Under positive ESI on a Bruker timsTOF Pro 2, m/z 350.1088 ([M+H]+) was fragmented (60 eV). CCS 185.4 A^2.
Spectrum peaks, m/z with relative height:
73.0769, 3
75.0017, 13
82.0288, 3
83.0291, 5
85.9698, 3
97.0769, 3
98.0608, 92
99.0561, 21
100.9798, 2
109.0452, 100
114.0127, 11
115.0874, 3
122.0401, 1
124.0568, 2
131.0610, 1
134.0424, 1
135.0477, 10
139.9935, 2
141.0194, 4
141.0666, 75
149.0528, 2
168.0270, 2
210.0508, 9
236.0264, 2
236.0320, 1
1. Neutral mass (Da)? 349.1009
2. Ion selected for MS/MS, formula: C15H17FN5O2S+
3. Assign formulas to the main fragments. 141.0666 C6H9N2O2+; 109.0452 C7H6F+; 98.0608 C5H8NO+
4. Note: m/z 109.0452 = C7H6F+
5. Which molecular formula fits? C15H16FN5O2S
6. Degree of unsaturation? 10
7. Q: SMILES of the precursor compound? C1C(=O)N(C)CC1NC(=O)Nc1nnc(Cc2cccc(F)c2)s1
